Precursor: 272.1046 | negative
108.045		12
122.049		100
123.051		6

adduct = [M-H]-
neutral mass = 273.1113
formula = C14H15N3O3
fragments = 122.049 C6H6N2O-; 108.045 C6H6NO-
smiles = O=C(Nc1nc(C)ccc1OC)c1ccc(C)[nH]c1=O
instrument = Bruker timsTOF Pro 2
collision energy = 40 eV
ccs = 166.6
